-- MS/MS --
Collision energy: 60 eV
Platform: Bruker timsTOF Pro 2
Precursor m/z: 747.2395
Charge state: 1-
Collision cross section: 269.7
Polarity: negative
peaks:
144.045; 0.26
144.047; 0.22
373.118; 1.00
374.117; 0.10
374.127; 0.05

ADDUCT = [2M-H]-
NEUTRAL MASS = 374.1242
FORMULA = C20H17F3N2O2
RDBE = 12
GROUPS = amide; benzene ring; pyridine; trifluoromethyl
SMILES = Cc1ccc(C(CC(F)(F)F)NC(=O)c2c[nH]c(=O)c3ccccc23)cc1
NAME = 1-oxo-N-[3,3,3-trifluoro-1-(4-methylphenyl)propyl]-1,2-dihydroisoquinoline-4-carboxamide
